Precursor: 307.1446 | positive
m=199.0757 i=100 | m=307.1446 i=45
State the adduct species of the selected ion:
[M+H]+
Formula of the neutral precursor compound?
C19H18N2O2
Detected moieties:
ketone; aniline nitrogen; benzene ring
Annotation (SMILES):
Nc1ccccc1NC1=C2C(=O)c3ccccc3OC2CCC1
Which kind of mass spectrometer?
Orbitrap ID-X
Energy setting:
NCE 20%
